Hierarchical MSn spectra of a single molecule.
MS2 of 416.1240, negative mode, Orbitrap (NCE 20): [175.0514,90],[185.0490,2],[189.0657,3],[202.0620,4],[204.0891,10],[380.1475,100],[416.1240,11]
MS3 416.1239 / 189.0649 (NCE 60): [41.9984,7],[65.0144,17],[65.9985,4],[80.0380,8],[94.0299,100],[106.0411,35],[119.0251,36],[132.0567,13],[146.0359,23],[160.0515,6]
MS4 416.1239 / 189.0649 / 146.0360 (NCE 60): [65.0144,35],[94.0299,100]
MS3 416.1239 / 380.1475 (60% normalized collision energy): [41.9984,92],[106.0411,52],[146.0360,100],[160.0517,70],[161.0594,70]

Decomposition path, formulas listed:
C18H19ClN7O3-, minus ClH gives C18H18N7O3-
By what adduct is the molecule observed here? [M+Cl]-
Elemental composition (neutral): C18H19N7O3
Which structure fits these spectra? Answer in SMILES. COc1ccc(NC(=O)NCc2cccc(C(N)=O)c2)cc1-n1nnnc1C
